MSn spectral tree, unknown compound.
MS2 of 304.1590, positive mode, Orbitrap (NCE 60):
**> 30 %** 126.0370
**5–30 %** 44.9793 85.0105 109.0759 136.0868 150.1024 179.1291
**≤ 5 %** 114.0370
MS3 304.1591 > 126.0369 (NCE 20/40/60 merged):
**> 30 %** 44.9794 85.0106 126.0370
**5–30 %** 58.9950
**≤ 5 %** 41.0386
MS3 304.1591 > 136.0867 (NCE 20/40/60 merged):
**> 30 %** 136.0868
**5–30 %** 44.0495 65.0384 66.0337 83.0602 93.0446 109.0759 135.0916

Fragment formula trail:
C15H22N5S+ -(C9H14N4)-> C6H8NS+
C15H22N5S+ -(C8H12N2S)-> C7H10N3+
Which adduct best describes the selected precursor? [M+H]+
Proposed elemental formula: C15H21N5S
Tentative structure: Cc1nc(C)c(CN2CCN(c3ncncc3C)CC2)s1
